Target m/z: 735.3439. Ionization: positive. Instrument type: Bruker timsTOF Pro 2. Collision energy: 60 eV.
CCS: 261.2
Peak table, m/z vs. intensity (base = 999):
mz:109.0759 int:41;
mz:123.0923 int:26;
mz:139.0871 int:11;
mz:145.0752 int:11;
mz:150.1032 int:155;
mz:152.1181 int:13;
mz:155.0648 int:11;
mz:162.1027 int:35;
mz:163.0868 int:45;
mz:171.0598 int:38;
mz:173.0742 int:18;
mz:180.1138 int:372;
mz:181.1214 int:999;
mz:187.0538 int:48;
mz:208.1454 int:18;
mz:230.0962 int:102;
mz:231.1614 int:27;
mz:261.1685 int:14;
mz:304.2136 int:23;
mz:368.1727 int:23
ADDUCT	[2M+H]+
NEUTRAL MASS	367.1678
PRECURSOR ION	C32H51N10O6S2+
FORMULA	C16H25N5O3S
GROUPS	sulfonamide, morpholine, imidazole, pyrazole
SMILES	CCn1cc(C2CN(S(=O)(=O)c3cn(CC(C)C)cn3)CCO2)cn1
